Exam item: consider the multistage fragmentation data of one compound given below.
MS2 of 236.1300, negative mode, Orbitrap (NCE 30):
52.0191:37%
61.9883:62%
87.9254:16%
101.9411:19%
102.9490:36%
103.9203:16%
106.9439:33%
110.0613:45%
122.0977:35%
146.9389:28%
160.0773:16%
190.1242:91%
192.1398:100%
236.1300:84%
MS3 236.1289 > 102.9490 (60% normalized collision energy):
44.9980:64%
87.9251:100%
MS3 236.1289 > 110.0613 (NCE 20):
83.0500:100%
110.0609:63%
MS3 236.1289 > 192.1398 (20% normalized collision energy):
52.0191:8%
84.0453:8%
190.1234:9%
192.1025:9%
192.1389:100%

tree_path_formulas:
C13H18NO3- -(C7H10O2)-> C6H8NO-
C13H18NO3- -(CO2)-> C12H18NO-
State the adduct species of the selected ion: [M-H]-
Formula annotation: C13H19NO3
Structure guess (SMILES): O=C(O)C1(C(=O)N2CC3CCCCC3C2)CC1
